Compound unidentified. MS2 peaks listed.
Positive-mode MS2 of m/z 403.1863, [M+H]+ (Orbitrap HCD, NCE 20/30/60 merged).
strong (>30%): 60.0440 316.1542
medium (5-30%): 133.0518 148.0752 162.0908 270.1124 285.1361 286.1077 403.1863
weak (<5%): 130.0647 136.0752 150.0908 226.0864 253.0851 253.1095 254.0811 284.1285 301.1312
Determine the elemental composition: C21H26N2O6. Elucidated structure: COc1ccc(C=Cc2cc(OC)c(OC)c(OC)c2)cc1NC(=O)C(N)CO. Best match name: Ombrabulin.
